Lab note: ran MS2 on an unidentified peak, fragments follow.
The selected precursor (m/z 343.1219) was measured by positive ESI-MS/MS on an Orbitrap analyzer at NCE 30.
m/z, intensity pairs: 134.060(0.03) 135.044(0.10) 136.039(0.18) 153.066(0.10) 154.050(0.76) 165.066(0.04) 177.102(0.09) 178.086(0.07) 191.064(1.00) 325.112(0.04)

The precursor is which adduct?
[M+H]+
State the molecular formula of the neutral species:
C17H18N4O2S
Assigned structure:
Cn1cc(-c2ccc(CCNC(=O)c3cccn(C)c3=O)s2)cn1
